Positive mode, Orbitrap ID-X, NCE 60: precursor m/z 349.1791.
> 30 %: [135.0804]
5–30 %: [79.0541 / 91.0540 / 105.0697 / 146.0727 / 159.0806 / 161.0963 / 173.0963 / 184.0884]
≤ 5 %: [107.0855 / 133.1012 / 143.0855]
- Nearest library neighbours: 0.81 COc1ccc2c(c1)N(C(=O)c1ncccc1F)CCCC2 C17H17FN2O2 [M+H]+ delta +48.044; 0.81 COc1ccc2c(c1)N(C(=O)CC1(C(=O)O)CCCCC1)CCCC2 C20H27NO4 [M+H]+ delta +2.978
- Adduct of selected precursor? [M+H]+
- Formula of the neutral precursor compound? C23H24O3
- Annotated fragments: 184.0884 C13H12O+, 173.0963 C12H13O+, 161.0963 C11H13O+, 159.0806 C11H11O+, 146.0727 C10H10O+, 105.0697 C8H9+, 91.0540 C7H7+, 79.0541 C6H7+
- Are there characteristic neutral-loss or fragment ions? 91.0540 = benzyl/tropylium
- Rings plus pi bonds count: 12
- Give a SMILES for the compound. Cc1cc(C=C2CCC(=Cc3cc(C)c(O)c(C)c3)C2=O)cc(C)c1O
- Proposed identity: Pentagamavunon-1
